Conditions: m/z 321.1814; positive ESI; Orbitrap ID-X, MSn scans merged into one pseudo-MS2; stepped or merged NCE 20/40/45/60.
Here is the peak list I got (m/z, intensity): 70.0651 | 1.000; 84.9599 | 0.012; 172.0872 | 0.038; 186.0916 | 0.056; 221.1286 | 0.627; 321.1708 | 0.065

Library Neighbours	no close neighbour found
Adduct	[M+H]+
Formula	C17H24N2O4
Diagnostic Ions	70.0651 = pyrrolinium (proline/pyrrolidine immonium)
Rdbe	7
Smiles	COc1ccc(NC(=O)C2CCCN2C(=O)OC(C)(C)C)cc1
